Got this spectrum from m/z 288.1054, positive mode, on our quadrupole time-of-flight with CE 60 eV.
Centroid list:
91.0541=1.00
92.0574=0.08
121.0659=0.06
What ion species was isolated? [M+H]+. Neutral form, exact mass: 287.0980. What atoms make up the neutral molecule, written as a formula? C16H17NO2S. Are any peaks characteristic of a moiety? 91.0541 = benzyl/tropylium. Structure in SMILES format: COc1ccccc1CNC(=O)CSc1ccccc1. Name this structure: N-[(2-methoxyphenyl)methyl]-2-(phenylsulfanyl)acetamide.
